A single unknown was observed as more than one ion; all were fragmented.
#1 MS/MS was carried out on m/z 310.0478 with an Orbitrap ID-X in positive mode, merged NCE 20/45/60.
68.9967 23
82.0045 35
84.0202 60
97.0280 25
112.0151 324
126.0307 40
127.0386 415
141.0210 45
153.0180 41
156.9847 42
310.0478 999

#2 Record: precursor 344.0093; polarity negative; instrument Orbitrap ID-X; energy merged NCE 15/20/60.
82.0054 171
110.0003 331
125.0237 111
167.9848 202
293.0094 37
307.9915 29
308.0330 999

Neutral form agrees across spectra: 309.0405 from 310.0478 as [M+H]+; 309.0399 from 344.0093 as [M+Cl]-.
Formula: C14H12ClNO5
Fragments: from the [M+H]+ precursor, 153.0180 C7H5O4+; 127.0386 C6H7O3+; 84.0202 C4H4O2+
Smiles: c1(C(=O)Nc2ccc(OC)c(Cl)c2)cc(=O)c(OC)co1
